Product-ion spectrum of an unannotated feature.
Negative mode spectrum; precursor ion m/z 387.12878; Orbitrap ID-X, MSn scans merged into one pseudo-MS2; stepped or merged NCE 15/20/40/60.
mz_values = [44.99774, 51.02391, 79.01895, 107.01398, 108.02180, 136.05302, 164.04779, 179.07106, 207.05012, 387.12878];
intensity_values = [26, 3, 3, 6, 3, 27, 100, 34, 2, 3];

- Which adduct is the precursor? [M+HCOO]-
- Mass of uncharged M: 342.1315
- What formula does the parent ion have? C17H23O10-
- What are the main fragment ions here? 179.07106 C10H11O3-; 164.04779 C9H8O3-; 136.05302 C8H8O2-
- Annotate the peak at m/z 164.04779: C9H8O3-
- Going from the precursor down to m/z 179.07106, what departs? C7H12O7
- Which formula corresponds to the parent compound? C16H22O8
- How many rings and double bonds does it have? 6
- What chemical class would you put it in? Organic oxygen compounds > Organooxygen compounds
- Notes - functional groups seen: ketone; alcohol; methoxy; glycoside; benzene ring
- Structure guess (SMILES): CCC(=O)c1ccc(OC2OC(CO)C(O)C(O)C2O)c(OC)c1
- Proper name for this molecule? Praeroside
